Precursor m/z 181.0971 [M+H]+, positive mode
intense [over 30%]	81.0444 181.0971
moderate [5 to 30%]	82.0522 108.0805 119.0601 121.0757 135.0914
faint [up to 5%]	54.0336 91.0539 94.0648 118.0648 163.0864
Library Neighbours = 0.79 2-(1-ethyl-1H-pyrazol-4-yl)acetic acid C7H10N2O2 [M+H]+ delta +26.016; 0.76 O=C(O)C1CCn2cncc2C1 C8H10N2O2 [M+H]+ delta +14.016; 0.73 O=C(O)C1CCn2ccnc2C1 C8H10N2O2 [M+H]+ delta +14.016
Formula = C9H12N2O2
Smiles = O=C(O)CC1CCn2cncc2C1
Instrument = Orbitrap ID-X
Collision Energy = stepped or merged NCE 20/45/60
